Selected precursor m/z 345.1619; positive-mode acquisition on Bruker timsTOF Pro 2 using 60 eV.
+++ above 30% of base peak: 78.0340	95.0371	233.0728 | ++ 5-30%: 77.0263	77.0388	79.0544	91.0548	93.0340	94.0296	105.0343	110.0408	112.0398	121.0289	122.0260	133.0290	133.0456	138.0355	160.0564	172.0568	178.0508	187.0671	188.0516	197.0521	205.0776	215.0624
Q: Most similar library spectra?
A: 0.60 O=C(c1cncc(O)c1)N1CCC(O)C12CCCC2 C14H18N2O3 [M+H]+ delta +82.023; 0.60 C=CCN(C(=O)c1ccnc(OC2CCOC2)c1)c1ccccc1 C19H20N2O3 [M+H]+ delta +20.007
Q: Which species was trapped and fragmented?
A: [M+H]+
Q: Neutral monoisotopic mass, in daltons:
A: 344.1536
Q: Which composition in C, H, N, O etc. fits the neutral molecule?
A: C19H21FN2O3
Q: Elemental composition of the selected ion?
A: C19H22FN2O3+
Q: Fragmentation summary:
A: 233.0728 C12H10FN2O2+; 215.0624 C12H8FN2O+; 160.0564 C10H7FN+; 121.0289 C7H5O2+; 110.0408 C6H5FN+; 95.0371 C5H5NO+; 79.0544 C6H7+; 78.0340 C5H4N+
Q: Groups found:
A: amide, benzene ring, pyridine, aryl fluoride
Q: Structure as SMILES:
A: CC(C)N(C(=O)c1ccnc(OC2CCOC2)c1)c1ccc(F)cc1
